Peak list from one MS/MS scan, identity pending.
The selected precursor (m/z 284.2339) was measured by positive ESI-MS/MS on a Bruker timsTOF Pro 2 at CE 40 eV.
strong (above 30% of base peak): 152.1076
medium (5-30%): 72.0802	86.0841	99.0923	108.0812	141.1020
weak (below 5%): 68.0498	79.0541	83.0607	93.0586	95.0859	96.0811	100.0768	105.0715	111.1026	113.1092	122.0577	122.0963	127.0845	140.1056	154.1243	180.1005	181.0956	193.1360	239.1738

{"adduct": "[M+H]+", "neutral_mass": "283.2260", "precursor_ion": "C15H30N3O2+", "fragments": "152.1076 C9H14NO+, 141.1020 C7H13N2O+, 108.0812 C7H10N+, 99.0923 C5H11N2+, 86.0841 C4H10N2+", "formula": "C15H29N3O2", "groups": "amide; tertiary amine; pyrrolidine", "smiles": "C(C(=O)NCCC)N1CC(N(C)C)C2(CCOCC2)C1"}
